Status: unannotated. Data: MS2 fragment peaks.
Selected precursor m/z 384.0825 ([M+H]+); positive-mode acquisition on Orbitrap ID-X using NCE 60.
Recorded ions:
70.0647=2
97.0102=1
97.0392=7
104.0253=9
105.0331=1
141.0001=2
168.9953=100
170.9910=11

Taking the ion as [M+H]+, the neutral mass is 384.0825 - 1.0073 = 383.0752 Da.
Formula: C16H15F2N3O4S, +0.2 ppm, RDBE 10 (one of 82 candidates at 5 ppm).
Interpretation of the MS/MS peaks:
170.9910 C7H4FO2S+, loss of C9H12FN3O2
168.9953 C7H5O3S+, loss of C9H11F2N3O
97.0392 C4H5N2O+, loss of C12H11F2NO3S
Substructure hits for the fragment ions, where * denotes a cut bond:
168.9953 *C(=O)c1ccccc1S(*)(=O)=O
97.0392 *Oc1cccnn1
Annotation: O=C(c1ccccc1S(=O)(=O)C(F)F)N1CCC(Oc2cccnn2)C1, C16H15F2N3O4S
